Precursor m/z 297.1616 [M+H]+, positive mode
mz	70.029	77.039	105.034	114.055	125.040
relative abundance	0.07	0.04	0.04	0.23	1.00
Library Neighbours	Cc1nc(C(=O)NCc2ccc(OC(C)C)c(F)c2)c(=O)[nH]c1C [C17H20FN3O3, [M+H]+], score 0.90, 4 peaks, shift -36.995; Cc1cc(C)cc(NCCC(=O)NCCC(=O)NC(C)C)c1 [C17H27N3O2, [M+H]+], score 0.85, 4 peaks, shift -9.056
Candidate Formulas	C17H25ClO2 (+0.1 ppm), C15H21FN2O3 (+2.4 ppm), C10H22ClFN6O (+5.3 ppm), C8H24N8S2 (-7.5 ppm); 25 CHNOPSFCl formulas within 10 ppm
Formula	C15H21FN2O3
Fragments	125.040 C7H6FO+; 114.055 C5H8NO2+; 105.034 C7H5O+; 77.039 C6H5+; 70.029 C3H4NO+
Diagnostic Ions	77.039 = phenyl
Rdbe	6
Smiles	CC(C)Oc1ccc(CNC(=O)N2CCOCC2)cc1F
Instrument	Bruker timsTOF Pro 2
Collision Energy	40 eV
Ccs	174.5
